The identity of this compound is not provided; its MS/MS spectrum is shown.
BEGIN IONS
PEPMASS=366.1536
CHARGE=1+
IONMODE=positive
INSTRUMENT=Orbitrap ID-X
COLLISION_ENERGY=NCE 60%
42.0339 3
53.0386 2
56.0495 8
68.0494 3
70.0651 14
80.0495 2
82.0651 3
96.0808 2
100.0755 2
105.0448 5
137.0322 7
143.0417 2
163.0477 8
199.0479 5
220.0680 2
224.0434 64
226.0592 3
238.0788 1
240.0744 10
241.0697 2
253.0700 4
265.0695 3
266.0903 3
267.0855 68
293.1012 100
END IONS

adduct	[M+H]+
formula	C17H18F3N5O
smiles	FC(F)(F)c1cc(N2CCN(C3COC3)CC2)nc(-c2cccnc2)n1
